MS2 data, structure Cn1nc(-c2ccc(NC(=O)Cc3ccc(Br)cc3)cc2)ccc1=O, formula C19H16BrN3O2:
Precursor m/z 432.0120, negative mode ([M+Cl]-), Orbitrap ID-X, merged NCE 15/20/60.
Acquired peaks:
MAJOR (over 30%): 78.918 396.035
MODERATE (5 to 30%): 168.964
